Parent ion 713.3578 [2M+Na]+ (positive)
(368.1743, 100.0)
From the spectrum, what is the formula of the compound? C22H23N3O. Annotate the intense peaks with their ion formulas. 368.1743 C22H23N3NaO+. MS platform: Bruker timsTOF Pro 2. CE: 60 eV. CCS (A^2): 267.9.
